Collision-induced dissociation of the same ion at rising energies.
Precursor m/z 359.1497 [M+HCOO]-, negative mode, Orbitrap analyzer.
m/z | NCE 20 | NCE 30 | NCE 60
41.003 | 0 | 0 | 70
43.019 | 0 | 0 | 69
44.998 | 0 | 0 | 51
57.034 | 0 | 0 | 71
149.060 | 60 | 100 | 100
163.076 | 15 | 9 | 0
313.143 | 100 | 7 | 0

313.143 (C19H21O4-) rules the low-energy spectrum, and 149.060 (C9H9O2-) rules the high-energy one.
Which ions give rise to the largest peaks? 313.143 C19H21O4-, 163.076 C10H11O2-, 149.060 C9H9O2-, 57.034 C3H5O-, 43.019 C2H3O-, 41.003 C2HO-. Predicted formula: C19H22O4. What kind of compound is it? Linear diarylheptanoids. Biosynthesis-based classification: Shikimates and Phenylpropanoids; Diarylheptanoids. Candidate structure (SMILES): O=C(CCc1ccc(O)cc1)CC(O)CCc1ccc(O)cc1. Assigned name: Platyphyllonol. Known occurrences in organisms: Alnus japonica, Curcuma kwangsiensis, Curcuma comosa and others.
